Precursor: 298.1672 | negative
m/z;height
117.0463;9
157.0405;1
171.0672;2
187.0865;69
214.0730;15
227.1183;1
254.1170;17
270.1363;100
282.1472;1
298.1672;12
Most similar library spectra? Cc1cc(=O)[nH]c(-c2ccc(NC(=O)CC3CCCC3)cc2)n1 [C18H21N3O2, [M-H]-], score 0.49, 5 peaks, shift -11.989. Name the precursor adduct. [M-H]-. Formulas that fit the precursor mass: C16H21N5O (-0.4 ppm), C11H21F4N5 (+3.9 ppm), C14H26N3O2P (-6.0 ppm), C9H26N5O4P (+7.5 ppm), C11H27FN3O3P (-9.8 ppm); 17 CHNOPSFCl formulas within 10 ppm. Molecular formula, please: C16H21N5O. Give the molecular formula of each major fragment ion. 270.1363 C14H16N5O-; 254.1170 C14H14N4O-; 214.0730 C10H8N5O-. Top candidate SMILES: NCc1nc(-c2ccc(NC(=O)CCC3CCC3)cc2)n[nH]1. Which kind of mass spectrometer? Bruker timsTOF Pro 2. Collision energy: 40 eV. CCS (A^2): 184.3.
